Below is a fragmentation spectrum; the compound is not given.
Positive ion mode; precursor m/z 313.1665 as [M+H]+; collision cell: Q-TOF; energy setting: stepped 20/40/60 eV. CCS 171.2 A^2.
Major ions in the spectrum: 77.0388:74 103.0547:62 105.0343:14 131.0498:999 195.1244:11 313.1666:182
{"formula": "C17H20N4O2", "smiles": "n1(CC)cnnc1C1CN(Cc2cc3ccccc3o2)CCO1"}
